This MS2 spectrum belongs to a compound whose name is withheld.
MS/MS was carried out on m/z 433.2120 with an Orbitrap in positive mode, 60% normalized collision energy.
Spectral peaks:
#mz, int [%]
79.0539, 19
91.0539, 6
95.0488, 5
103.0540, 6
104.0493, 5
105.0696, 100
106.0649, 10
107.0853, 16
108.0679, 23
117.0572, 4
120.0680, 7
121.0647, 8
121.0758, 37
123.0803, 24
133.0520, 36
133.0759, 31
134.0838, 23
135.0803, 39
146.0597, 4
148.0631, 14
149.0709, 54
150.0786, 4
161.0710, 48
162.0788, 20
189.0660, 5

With [M+H]+ as the ion type, we get M = 433.2120 - 1.0073 = 432.2047.
Within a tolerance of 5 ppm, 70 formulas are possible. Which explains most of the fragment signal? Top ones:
C26H28N2O4 -0.4 ppm, 100%
C16H26F2N8O4 +0.5 ppm, 100%
C21H29ClN6O2 +1.6 ppm, 100%
C20H29N6O3P +2.0 ppm, 100%
C19H28N8O2S -2.0 ppm, 100%
Parsimony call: C26H28N2O4 (-0.4 ppm, RDBE 14) beats C16H26F2N8O4, which covers the fragments equally but needs more heteroatom kinds.
Product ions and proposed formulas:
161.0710 C9H9N2O+, loss of C17H20O3
149.0709 C8H9N2O+, loss of C18H20O3
135.0803 C9H11O+, loss of C17H18N2O3
134.0838 C8H10N2+, loss of C18H19O4
133.0759 C8H9N2+, loss of C18H20O4
133.0520 C8H7NO+, loss of C18H22NO3
123.0803 C8H11O+, loss of C18H18N2O3
121.0758 C7H9N2+, loss of C19H20O4
105.0696 C8H9+, loss of C18H20N2O4
The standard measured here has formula C26H28N2O4 and structure Cc1cccc(C)c1OCC(=O)Nc1cccc(NC(=O)COc2c(C)cccc2C)c1.
